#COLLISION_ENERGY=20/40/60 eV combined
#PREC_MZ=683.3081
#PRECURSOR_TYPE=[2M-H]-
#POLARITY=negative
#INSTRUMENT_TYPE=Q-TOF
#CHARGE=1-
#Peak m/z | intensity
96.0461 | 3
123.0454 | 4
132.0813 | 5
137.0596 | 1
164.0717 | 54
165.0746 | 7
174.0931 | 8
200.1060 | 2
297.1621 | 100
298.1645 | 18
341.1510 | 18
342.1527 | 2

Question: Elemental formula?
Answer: C19H22N2O4
Question: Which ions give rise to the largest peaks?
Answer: 341.1510 C19H21N2O4-, 297.1621 C18H21N2O2-, 164.0717 C9H10NO2-
Question: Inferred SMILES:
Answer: Cc1noc(C)c1C(C)CC(=O)N1CCC(C(=O)O)c2ccccc21
